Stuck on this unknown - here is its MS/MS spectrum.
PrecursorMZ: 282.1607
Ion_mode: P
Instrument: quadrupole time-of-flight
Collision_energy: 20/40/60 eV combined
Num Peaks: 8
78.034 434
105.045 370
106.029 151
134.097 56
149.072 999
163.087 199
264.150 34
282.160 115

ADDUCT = [M+H]+
NEUTRAL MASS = 281.1528
PRECURSOR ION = C17H20N3O+
FRAGMENTS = 163.087 C9H11N2O+; 149.072 C8H9N2O+; 106.029 C6H4NO+; 105.045 C6H5N2+; 78.034 C5H4N+
FORMULA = C17H19N3O
RDBE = 10
GROUPS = amide, tertiary amine, benzene ring, pyridine, piperazine
SMILES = CN1CCN(C(=O)c2ccccn2)C(c2ccccc2)C1
